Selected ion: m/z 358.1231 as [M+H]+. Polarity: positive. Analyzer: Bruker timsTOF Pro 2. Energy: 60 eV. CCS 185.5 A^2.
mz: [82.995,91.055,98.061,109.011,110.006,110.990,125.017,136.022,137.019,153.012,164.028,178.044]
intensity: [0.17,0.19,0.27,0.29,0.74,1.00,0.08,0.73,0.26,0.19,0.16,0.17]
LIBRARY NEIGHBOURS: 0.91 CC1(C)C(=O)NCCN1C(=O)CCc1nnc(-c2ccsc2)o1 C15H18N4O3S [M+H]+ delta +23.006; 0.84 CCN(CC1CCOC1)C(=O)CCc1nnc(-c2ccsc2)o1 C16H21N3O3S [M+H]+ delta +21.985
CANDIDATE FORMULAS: C13H22F2NO6P (+1.5 ppm), C18H19N3O3S (+3.1 ppm), C13H17F2N7OS (-7.0 ppm); 86 CHNOPSFCl formulas within 10 ppm
FORMULA: C18H19N3O3S
PRECURSOR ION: C18H20N3O3S+
FRAGMENTS: 153.012 C6H5N2OS+; 98.061 C5H8NO+; 91.055 C7H7+
GROUPS: amide; benzene ring; thiophene
SMILES: Cc1ccccc1OCCNC(=O)CCc1nnc(-c2ccsc2)o1
